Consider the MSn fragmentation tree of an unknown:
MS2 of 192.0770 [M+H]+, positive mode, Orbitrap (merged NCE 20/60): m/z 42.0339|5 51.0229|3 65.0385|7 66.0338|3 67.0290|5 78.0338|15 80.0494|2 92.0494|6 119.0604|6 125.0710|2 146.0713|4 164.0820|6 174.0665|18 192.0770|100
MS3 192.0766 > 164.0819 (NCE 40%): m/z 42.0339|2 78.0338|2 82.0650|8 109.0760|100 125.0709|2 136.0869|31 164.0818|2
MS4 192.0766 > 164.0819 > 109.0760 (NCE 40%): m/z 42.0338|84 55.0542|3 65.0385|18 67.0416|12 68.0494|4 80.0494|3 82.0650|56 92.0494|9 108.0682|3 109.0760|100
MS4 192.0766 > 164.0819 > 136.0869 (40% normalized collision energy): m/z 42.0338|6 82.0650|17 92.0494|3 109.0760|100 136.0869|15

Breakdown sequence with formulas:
C9H10N3O2+ -(CO)-> C8H10N3O+ -(C2HNO)-> C6H9N2+
C9H10N3O2+ -(CO)-> C8H10N3O+ -(CO)-> C7H10N3+
Question: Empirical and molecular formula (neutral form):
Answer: C9H9N3O2
Question: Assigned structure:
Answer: Cc1cc(C)n2ncc(C(=O)O)c2n1
